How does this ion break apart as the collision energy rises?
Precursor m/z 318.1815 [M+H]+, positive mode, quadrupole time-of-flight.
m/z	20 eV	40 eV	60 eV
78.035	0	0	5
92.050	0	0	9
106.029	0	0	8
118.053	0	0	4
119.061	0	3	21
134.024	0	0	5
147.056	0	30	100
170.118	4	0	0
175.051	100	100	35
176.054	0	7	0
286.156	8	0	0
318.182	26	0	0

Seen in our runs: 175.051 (C9H7N2O2+) tops the low-energy scan, 147.056 (C8H7N2O+) tops the high-energy scan.
Formula	C17H23N3O3
Smiles	COCC1CCCCN(C(=O)c2cn(C)nc2-c2ccoc2)C1
